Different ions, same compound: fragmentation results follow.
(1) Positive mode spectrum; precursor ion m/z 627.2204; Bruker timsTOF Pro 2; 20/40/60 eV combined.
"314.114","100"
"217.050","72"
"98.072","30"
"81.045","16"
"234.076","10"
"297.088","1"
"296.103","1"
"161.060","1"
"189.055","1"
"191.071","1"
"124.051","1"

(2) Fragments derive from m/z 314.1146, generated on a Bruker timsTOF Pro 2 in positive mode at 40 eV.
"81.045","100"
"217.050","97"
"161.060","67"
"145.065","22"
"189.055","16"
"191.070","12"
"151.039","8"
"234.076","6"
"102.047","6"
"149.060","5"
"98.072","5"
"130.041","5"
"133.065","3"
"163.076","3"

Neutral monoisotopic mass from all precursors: 313.1066 from 627.2204 as [2M+H]+; 313.1073 from 314.1146 as [M+H]+.
FORMULA	C16H15N3O4
FRAGMENTS	from the [M+H]+ precursor, 217.050 C12H9O4+; 189.055 C11H9O3+; 161.060 C10H9O2+; 145.065 C10H9O+; 81.045 C4H5N2+
SMILES	COc1ccc2c(CC(=O)NCc3cc[nH]n3)cc(=O)oc2c1
